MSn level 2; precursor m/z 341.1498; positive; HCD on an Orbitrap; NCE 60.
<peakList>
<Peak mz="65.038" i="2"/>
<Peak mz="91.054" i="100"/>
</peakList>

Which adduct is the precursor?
[M+H]+
Possible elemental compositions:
C19H20N2O4 (+0.6 ppm), C16H21FN2O5 (-2.7 ppm), C16H27ClF2OS (-4.1 ppm), C14H29ClN2OS2 (+4.5 ppm); 29 CHNOPSFCl formulas within 5 ppm
Suggest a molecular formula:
C19H20N2O4
Name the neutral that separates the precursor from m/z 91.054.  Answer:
C12H14N2O4
Q: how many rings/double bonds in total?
11
Groups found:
amide; ketone; carbamate; benzene ring
What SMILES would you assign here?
CC(NC(=O)OCc1ccccc1)C(=O)NCC(=O)c1ccccc1
